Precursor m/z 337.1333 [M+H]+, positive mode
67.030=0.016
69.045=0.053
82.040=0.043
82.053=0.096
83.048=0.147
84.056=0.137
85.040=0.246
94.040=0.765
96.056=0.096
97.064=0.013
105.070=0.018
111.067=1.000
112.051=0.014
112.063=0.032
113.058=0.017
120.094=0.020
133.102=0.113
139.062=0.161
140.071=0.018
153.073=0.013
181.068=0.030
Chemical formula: C15H20N4O3S
Any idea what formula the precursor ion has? C15H21N4O3S+
Structure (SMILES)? Cc1cc(C)c(C)c(S(=O)(=O)Nc2cnn(CC(N)=O)c2)c1C
Which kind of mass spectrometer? Bruker timsTOF Pro 2
Energy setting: 40 eV
CCS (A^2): 184.4
